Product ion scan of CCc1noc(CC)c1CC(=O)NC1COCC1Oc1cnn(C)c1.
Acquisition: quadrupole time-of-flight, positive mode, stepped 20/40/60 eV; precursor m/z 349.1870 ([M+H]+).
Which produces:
{82.0660, 5} [C5H8N+]
{99.0558, 13} [C4H7N2O+]
{110.0607, 29} [C6H8NO+]
{111.0575, 9} [C5H7N2O+]
{137.0714, 4} [C7H9N2O+]
{138.0918, 19} [C8H12NO+]
{140.0832, 3} [C6H10N3O+]
{149.0716, 5} [C8H9N2O+]
{166.0917, 7}
{167.0821, 32} [C8H11N2O2+]
{183.1133, 4} [C9H15N2O2+]
{184.1087, 28} [C8H14N3O2+]
{331.1774, 5} [C17H23N4O3+]
{349.1877, 100} [C17H25N4O4+]
